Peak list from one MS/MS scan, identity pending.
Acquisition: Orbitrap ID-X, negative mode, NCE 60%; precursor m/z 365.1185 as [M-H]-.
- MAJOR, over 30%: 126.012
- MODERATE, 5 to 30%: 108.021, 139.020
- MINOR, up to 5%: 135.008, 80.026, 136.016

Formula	C22H19FO4
Groups	carboxylic acid, benzene ring, aryl fluoride
Smiles	c1c(OCc2cccc(-c3ccccc3C)c2)ccc(OCC(=O)O)c1F
